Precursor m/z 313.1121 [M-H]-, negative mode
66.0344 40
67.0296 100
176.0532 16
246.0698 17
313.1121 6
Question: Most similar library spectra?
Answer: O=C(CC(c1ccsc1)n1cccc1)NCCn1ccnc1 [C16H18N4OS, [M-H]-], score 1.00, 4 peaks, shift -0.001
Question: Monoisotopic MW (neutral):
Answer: 314.1201
Question: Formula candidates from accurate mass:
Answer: C8H22N6O3S2 (-0.3 ppm), C14H20FN2O3P (-0.6 ppm), C16H18N4OS (-2.4 ppm), C9H15FN10S (+2.5 ppm), C16H24ClO2P (-2.8 ppm); 22 CHNOPSFCl formulas within 5 ppm
Question: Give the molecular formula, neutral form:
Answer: C16H18N4OS
Question: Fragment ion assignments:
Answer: 246.0698 C12H12N3OS-, 67.0296 C3H3N2-, 66.0344 C4H4N-
Question: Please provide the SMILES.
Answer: O=C(CC(c1ccsc1)n1cccc1)NCCn1cccn1
Question: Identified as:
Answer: N-[2-(1H-pyrazol-1-yl)ethyl]-3-(1H-pyrrol-1-yl)-3-(thiophen-3-yl)propanamide
Question: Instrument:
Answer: Orbitrap ID-X
Question: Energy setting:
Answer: NCE 30
